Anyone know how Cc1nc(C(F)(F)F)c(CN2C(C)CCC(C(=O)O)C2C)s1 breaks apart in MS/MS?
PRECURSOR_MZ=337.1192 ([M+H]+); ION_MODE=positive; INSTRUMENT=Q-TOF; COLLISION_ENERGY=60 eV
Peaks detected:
68.980  0.064; 88.986  0.980; 95.010  0.142; 112.113  0.055 [C7H14N+]; 112.967  0.273; 118.976  0.065; 130.013  0.187 [C5H5FNS+]; 131.972  0.045; 136.037  0.684; 138.983  0.587; 160.003  0.047; 180.009  1.000 [C6H5F3NS+]
Ion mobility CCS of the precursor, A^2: 168.2
